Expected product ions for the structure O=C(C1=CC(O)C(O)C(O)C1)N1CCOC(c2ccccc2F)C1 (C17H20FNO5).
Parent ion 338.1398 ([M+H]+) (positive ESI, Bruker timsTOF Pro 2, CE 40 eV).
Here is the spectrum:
s [30-100%]: 83.049 [C5H7O+] 93.033 [C6H5O+] 109.045 [C7H6F+] 111.044 [C6H7O2+] 121.028 [C7H5O2+] 150.072 [C9H9FN+]
m [5-30%]: 135.049 [C8H6FN+] 164.087 [C10H11FN+] 182.099 [C10H13FNO+] 187.090 188.106 [C12H14NO+] 220.133
